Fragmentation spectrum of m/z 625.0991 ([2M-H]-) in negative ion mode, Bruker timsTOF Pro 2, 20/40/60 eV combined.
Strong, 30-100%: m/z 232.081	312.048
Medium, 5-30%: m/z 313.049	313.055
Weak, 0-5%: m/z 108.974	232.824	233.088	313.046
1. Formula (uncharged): C14H16ClNO3S
2. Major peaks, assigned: 312.048 C14H15ClNO3S-; 232.081 C13H14NOS-
3. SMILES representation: O=C(O)C1CC2CCCCC2N1C(=O)c1ccc(Cl)s1
4. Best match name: 1-(5-chlorothiophene-2-carbonyl)-octahydro-1H-indole-2-carboxylic acid
